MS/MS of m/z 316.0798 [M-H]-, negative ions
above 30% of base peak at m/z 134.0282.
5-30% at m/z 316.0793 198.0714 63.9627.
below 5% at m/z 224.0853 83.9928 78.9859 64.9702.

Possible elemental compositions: C12H19N3O3S2 (+0.9 ppm), C15H15F4NS (+3.0 ppm), C9H17F2N3O5S (+4.3 ppm), C14H17F2NO3S (-8.3 ppm); 58 CHNOPSFCl formulas within 10 ppm
Predicted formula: C12H19N3O3S2
Connectivity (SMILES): CCC(C)(NC(=O)N1CCS(=O)(=O)CC1)c1nccs1
Which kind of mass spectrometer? Bruker timsTOF Pro 2
Energy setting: 20/40/60 eV combined
Collision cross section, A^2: 167.5
